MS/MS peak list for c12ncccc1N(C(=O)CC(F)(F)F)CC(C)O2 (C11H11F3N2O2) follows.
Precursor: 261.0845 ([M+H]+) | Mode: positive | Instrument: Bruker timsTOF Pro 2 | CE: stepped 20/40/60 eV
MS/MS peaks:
78.0342:39,81.0450:59,82.0528:88,83.0105:27,93.0455:27
95.0373:82,110.0483:619,111.0061:52,123.0924:38,133.0770:30
151.0874:999,261.0851:331
Ion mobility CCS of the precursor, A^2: 149.2
